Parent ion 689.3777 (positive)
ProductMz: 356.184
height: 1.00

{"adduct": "[2M+Na]+", "neutral_mass": "333.1940", "formula": "C19H27NO4", "precursor_ion": "C38H54N2NaO8+", "instrument": "Bruker timsTOF Pro 2", "collision_energy": "20 eV", "ccs": "250.0"}
